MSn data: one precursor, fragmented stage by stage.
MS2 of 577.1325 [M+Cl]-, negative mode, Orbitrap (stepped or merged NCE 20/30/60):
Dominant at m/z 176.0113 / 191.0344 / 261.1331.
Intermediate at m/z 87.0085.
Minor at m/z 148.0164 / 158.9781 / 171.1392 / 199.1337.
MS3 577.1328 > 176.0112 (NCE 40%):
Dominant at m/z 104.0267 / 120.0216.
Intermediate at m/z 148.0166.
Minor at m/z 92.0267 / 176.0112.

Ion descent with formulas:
C24H30ClO14- -(C15H26ClO10)-> C9H4O4-
1. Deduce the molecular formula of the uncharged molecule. C24H30O14
2. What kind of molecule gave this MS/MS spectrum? Coumarin glycosides
3. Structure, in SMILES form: COc1cc2ccc(=O)oc2cc1OC1OC(COC2OC(C)C(O)C(O)C2O)C(O)C(OC(C)=O)C1O
